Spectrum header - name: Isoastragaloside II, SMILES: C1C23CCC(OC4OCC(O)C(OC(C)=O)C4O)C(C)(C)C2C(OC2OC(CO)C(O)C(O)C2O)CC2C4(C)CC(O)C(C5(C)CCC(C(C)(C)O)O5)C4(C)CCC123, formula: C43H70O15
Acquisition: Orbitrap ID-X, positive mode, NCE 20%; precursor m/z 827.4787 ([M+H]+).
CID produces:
97.028		4 C5H5O2+
97.101		3 C7H13+
107.085		6 C8H11+
115.039		5 C5H7O3+
123.117		3 C9H15+
125.096		21 C8H13O+
127.112		4 C8H15O+
141.127		11 C9H17O+
143.107		100 C8H15O2+
175.060		8 C7H11O5+
297.223		3
437.343		4 C30H45O2+
